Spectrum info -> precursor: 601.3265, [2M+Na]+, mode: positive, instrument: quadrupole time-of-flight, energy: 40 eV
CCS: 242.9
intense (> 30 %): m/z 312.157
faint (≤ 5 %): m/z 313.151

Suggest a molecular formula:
C17H23NO3
Fragment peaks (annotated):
312.157 C17H23NNaO3+
